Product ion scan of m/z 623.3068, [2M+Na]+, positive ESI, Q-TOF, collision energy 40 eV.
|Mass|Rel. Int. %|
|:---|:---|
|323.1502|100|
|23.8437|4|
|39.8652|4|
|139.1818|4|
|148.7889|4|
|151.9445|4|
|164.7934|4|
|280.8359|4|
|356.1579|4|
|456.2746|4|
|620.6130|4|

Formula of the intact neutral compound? C16H20N4O2. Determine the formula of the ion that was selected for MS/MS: C32H40N8NaO4+. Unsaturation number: 9.
